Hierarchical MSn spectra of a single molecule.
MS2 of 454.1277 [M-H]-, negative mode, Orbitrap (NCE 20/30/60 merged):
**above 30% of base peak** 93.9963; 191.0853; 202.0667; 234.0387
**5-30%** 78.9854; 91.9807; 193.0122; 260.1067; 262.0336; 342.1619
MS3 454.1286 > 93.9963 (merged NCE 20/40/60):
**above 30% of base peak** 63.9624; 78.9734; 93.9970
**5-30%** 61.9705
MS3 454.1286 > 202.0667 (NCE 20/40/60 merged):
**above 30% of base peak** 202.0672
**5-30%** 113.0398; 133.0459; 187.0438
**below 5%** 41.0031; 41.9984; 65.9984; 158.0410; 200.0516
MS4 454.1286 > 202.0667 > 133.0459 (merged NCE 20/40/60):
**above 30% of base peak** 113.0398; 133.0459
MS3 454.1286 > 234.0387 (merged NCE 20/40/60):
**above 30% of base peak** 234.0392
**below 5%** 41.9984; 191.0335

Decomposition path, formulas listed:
C20H25FN3O4S2- -(C19H21FN2O2S)-> CH4NO2S-
- What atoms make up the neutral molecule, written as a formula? C20H26FN3O4S2
- Which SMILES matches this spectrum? C1(CNS(C)(=O)=O)CCCCN1C(=O)C1CSC2(c3ccc(F)cc3)CCC(=O)N12
